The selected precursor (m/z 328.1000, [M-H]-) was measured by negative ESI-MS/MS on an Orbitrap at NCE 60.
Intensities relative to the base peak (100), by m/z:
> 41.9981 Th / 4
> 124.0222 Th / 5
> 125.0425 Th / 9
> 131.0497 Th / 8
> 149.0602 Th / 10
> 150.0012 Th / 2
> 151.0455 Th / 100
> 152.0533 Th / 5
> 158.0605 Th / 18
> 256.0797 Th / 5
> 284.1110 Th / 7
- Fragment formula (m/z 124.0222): C6H6NS-
- Is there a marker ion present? 41.9981 = cyanate
- What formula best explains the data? C18H19NO3S
- Moieties: carboxylic acid, amide, benzene ring, thiophene
- Which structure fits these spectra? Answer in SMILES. O=C(CCc1ccccc1)Nc1sc2c(c1C(=O)O)CCCC2
- Proposed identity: 2-[(3-phenylpropanoyl)amino]-4,5,6,7-tetrahydro-1-benzothiophene-3-carboxylic acid
